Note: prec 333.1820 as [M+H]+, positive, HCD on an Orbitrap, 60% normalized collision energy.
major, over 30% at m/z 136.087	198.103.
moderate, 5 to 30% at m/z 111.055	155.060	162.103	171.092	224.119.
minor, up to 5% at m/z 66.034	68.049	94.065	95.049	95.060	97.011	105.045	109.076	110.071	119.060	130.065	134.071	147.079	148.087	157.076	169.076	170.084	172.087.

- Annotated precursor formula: C19H21N6+
- Label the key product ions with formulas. 198.103 C12H12N3+; 162.103 C9H12N3+; 136.087 C7H10N3+
- Which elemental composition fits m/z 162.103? C9H12N3+
- Which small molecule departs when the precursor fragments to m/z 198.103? C7H9N3
- What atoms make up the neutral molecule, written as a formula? C19H20N6
- What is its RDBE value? 13
- Structure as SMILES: Cc1ccnc(N2CCN(c3ccc(-c4ccccc4)nn3)CC2)n1
